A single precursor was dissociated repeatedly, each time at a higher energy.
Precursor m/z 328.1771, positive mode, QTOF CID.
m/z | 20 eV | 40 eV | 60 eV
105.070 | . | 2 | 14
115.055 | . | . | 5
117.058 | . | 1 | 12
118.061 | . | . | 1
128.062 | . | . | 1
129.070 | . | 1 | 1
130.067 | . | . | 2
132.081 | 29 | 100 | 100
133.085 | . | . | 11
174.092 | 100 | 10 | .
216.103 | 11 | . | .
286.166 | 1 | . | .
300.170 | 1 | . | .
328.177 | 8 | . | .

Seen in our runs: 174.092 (C11H12NO+) tops the low-energy scan, 132.081 (C9H10N+) tops the high-energy scan.
Which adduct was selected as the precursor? [M+H]+
Can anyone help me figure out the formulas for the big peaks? 216.103 C13H14NO2+, 174.092 C11H12NO+, 132.081 C9H10N+, 117.058 C8H7N+, 105.070 C8H9+
Anyone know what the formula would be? C17H21N5O2
Can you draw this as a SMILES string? CC(=O)N1CCc2ccccc2C1CC(=O)NCc1cnnn1C
